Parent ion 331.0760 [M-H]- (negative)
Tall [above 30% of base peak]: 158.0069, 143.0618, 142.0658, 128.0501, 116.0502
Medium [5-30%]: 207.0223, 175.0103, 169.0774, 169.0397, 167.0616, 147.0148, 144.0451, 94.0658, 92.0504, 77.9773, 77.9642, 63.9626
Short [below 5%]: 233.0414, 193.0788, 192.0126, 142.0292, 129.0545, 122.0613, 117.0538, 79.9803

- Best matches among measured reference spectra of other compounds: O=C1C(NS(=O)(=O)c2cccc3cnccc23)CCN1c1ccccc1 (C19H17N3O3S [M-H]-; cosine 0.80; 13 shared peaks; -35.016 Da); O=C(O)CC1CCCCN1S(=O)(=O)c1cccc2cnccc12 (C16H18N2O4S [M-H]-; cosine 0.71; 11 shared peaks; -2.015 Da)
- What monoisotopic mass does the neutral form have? 332.0831
- Suggest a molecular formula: C16H16N2O4S
- Annotated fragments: 207.0223 C9H7N2O2S-, 175.0103 C9H5NOS-, 147.0148 C8H5NS-, 128.0501 C9H6N-, 94.0658 C6H8N-, 92.0504 C6H6N-, 77.9642 NO2S-, 63.9626 O2S-
- How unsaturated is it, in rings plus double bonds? 10
- Name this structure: 7-(quinoline-3-sulfonyl)-7-azabicyclo[2.2.1]heptane-2-carboxylic acid
- Give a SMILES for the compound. O=C(O)C1CC2CCC1N2S(=O)(=O)c1cnc2ccccc2c1
- MS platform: Bruker timsTOF Pro 2
- Energy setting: 60 eV
- CCS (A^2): 173.0
